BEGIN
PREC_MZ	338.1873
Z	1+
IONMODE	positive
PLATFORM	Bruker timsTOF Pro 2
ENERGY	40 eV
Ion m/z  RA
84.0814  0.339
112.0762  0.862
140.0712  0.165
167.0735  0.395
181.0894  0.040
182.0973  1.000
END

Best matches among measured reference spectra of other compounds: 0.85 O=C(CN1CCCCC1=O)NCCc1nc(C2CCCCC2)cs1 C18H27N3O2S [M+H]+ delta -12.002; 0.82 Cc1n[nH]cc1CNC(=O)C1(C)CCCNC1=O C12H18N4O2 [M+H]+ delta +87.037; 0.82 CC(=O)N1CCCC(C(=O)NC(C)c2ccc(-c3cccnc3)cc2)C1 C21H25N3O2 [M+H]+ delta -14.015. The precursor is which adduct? [M+H]+. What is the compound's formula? C20H23N3O2. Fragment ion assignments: 182.0973 C13H12N+; 167.0735 C12H9N+; 112.0762 C6H10NO+. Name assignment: N-[(3-methylphenyl)(pyridin-2-yl)methyl]-2-(2-oxopiperidin-1-yl)acetamide. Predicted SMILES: Cc1cccc(C(NC(=O)CN2CCCCC2=O)c2ccccn2)c1.
